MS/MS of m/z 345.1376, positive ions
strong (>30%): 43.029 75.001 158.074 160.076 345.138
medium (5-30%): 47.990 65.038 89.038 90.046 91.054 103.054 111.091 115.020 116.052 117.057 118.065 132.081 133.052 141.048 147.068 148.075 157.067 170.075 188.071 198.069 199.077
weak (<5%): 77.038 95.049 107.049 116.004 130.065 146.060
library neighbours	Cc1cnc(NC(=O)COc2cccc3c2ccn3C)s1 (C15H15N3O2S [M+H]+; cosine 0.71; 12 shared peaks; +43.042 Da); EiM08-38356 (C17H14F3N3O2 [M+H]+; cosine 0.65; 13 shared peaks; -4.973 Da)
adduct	[M+H]+
neutral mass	344.1307
formula	C17H20N4O2S
rdbe	10
smiles	c1(CC(C)C)nnc(NC(=O)COc2cccc3c2ccn3C)s1
instrument	Orbitrap ID-X, MSn scans merged into one pseudo-MS2
collision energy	merged NCE 20/30/40/60
